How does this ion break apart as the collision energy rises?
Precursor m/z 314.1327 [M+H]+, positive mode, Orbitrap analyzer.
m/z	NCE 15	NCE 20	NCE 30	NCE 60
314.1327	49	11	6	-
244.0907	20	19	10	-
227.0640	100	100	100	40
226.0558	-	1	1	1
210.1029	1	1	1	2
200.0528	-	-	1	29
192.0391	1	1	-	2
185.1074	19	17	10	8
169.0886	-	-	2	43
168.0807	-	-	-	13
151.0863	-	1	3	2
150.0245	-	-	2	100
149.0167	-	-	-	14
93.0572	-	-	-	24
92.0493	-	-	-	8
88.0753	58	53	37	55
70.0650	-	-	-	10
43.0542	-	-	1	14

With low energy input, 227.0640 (C13H11N2S+) is the prominent product ion; with high energy input, 150.0245 (C7H6N2S+) is.
Which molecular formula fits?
C17H19N3OS
Tentative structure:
CC(C)C(=O)NC(=S)Nc1ccc(Nc2ccccc2)cc1
